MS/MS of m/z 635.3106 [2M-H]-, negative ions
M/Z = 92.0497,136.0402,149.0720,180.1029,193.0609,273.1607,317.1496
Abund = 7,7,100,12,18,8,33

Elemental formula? C17H22N2O4
Which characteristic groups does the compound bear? carboxylic acid, amide, benzene ring
Identify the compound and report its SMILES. O=C(CCC1CCCC1)NCC(=O)Nc1cccc(C(=O)O)c1
Which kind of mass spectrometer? Bruker timsTOF Pro 2
CE: 60 eV
Collision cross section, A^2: 245.7
